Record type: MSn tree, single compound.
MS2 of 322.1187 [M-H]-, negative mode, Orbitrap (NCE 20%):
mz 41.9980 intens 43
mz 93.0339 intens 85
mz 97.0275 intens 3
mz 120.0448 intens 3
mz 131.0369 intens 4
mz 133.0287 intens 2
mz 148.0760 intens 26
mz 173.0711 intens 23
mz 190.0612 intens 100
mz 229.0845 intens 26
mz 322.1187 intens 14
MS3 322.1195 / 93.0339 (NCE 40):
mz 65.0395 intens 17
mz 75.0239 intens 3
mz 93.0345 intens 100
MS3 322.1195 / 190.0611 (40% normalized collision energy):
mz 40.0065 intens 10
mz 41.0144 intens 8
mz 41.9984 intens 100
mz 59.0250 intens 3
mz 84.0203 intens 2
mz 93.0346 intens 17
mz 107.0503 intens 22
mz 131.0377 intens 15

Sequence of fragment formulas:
C18H16N3O3-, minus C12H11N3O2 gives C6H5O-
C18H16N3O3-, minus C9H8O gives C9H8N3O2-
1. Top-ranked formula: C18H17N3O3
2. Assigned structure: O=C(CCc1ccccc1)Nc1nnc(COc2ccccc2)o1
